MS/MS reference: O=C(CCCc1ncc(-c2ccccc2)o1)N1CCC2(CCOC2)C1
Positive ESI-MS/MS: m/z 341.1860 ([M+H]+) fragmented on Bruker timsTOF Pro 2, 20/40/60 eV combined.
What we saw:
<moz>105.034 129.071 158.098 186.092 214.088 341.186</moz>
<RelativeIntensity>19 6 4 22 100 38</RelativeIntensity>
<ann>"C7H5O+" "" "C11H12N+" "C12H12NO+" "C13H12NO2+" "C20H25N2O3+"</ann>
Ion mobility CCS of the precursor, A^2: 190.2
